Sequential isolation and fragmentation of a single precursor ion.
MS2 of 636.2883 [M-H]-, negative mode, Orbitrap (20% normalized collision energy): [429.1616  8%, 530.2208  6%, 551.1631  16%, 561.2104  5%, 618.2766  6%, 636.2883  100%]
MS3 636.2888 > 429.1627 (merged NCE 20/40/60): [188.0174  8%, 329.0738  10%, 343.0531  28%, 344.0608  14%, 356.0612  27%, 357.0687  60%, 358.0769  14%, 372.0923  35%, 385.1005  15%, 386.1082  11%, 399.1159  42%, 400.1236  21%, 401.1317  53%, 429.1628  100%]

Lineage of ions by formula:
C38H42N3O4S- -(C12H17NO2)-> C26H25N2O2S-
Elemental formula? C38H43N3O4S. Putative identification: Fiboflapon. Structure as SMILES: CCOc1ccc(-c2ccc(Cn3c(CC(C)(C)C(=O)O)c(SC(C)(C)C)c4cc(OCc5ccc(C)cn5)ccc43)cc2)cn1.
